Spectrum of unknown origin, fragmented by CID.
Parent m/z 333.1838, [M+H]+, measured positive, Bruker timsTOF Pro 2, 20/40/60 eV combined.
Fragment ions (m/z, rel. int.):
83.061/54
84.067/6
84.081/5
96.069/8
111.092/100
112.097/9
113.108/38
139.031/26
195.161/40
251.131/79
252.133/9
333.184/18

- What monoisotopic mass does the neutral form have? 332.1761
- Composition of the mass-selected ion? C16H22FN6O+
- Assigned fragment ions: 251.131 C12H16FN4O+, 139.031 C6H4FN2O+, 113.108 C6H13N2+, 111.092 C6H11N2+, 83.061 C4H7N2+
- Identify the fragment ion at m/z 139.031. C6H4FN2O+
- The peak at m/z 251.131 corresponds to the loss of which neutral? C4H6N2
- Empirical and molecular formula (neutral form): C16H21FN6O
- Unsaturation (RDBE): 9
- Detected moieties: tertiary amine, urea, pyridine, piperazine, imidazole, aryl fluoride
- Annotated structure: Fc1cnccc1NC(=O)N1CCN(CC)C(c2nccn2C)C1
- Which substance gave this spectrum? 4-ethyl-N-(3-fluoropyridin-4-yl)-3-(1-methyl-1H-imidazol-2-yl)piperazine-1-carboxamide
